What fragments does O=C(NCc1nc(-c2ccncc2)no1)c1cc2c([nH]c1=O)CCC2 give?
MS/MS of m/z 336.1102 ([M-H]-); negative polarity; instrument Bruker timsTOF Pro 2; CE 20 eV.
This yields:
232.0725/1.00|336.1103/0.99 [C17H14N5O3-]|214.0631/0.82|133.0768/0.22 [C8H9N2-]|189.0687/0.21 [C10H9N2O2-]|159.0549/0.19 [C9H7N2O-]|134.0605/0.16 [C8H8NO-]|188.0819/0.09|178.0492/0.06|159.0622/0.03|177.0667/0.03 [C9H9N2O2-]|177.0693/0.03
CCS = 188.8
